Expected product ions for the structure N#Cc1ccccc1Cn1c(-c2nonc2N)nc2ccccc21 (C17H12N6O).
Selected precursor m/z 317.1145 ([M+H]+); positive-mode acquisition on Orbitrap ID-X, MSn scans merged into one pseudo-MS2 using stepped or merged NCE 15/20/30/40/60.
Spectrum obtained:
317.1143,100(C17H13N6O+)  116.0492,92(C8H6N+)  134.0598,15  259.0978,9(C16H11N4+)  275.0929,9(C16H11N4O+)  89.0384,7(C7H5+)  158.0711,6  160.0504,4  144.0554,4  174.0661,3  63.0228,2
